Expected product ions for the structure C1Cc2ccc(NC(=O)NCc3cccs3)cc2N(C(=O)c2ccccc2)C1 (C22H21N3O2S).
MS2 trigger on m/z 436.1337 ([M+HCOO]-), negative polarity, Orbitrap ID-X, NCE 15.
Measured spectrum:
m/z: 44.998 251.118 390.127
height: 21 29 100
assignment: - [C16H15N2O-] [C22H20N3O2S-]
